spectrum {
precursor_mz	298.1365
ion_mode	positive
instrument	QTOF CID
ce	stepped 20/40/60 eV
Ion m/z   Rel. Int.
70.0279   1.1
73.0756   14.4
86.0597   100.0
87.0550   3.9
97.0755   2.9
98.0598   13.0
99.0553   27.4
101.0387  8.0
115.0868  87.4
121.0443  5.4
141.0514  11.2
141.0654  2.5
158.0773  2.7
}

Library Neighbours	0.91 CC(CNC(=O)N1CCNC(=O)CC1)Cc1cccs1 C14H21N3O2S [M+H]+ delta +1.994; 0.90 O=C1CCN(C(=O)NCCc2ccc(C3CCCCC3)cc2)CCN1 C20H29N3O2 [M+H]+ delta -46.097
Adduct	[M+H]+
Neutral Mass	297.1289
Formula	C14H17F2N3O2
Precursor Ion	C14H18F2N3O2+
Fragments	115.0868 C5H11N2O+; 99.0553 C4H7N2O+; 98.0598 C5H8NO+; 86.0597 C4H8NO+; 73.0756 C3H9N2+
Rdbe	7
Name	N-[2-(2,5-difluorophenyl)ethyl]-5-oxo-1,4-diazepane-1-carboxamide
Smiles	c1(F)ccc(F)c(CCNC(=O)N2CCNC(=O)CC2)c1
